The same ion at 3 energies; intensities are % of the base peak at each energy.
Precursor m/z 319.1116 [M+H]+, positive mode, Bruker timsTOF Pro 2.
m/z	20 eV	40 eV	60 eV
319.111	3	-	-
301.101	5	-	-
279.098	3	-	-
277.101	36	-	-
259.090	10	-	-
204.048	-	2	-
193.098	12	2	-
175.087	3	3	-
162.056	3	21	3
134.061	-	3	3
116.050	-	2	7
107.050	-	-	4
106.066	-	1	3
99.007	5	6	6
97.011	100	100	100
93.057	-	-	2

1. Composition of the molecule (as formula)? C16H18N2O3S
2. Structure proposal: CC(=O)Nc1ccccc1OCC(=O)N(C)Cc1cccs1
